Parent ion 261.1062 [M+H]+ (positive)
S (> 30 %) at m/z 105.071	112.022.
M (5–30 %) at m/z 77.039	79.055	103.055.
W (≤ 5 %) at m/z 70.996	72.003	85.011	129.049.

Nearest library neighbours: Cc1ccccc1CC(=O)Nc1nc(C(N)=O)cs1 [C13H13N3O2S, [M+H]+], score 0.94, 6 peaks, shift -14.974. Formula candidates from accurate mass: C14H16N2OS (+2.3 ppm), C11H14F2N2O3 (+6.4 ppm), C8H18F2N2O3S (-6.5 ppm), C6H12F4N6O (-7.5 ppm), C7H13FN8S (+8.2 ppm); 24 CHNOPSFCl formulas within 10 ppm. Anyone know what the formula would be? C14H16N2OS. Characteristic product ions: 77.039 = phenyl. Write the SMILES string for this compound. Cc1ccc(CC(=O)NCc2nc(C)cs2)cc1. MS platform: Bruker timsTOF Pro 2. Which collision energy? 40 eV. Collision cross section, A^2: 162.1.
